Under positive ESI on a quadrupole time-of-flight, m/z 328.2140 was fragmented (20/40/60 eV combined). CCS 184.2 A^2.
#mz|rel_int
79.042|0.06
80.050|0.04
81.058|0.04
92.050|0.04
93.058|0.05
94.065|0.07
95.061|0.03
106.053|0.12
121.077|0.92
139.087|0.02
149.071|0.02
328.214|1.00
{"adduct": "[M+H]+", "formula": "C18H25N5O", "name": "2-[4-(1-ethyl-1H-pyrazol-4-yl)piperidine-1-carbonyl]-N,N-dimethylpyridin-4-amine", "smiles": "CCn1cc(C2CCN(C(=O)c3cc(N(C)C)ccn3)CC2)cn1"}
